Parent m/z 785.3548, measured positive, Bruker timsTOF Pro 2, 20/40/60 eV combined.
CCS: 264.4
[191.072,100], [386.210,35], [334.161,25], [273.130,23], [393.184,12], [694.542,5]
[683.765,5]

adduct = [2M+H]+
formula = C23H24N2O4
smiles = COC(=O)C(NC(=O)CC(C)c1c[nH]c2ccccc12)c1ccc2c(c1)CCO2
